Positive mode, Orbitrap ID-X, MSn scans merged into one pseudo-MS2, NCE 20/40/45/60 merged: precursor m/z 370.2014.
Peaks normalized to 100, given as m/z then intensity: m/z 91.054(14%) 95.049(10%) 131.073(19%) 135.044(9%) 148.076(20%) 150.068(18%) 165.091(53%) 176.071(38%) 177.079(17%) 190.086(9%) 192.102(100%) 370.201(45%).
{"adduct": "[M+H]+", "formula": "C22H27NO4", "class": "Alkaloids and derivatives > Protoberberine alkaloids and derivatives", "name": "Corydaline", "smiles": "COc1cc2c(cc1OC)C1C(C)c3ccc(OC)c(OC)c3CN1CC2"}
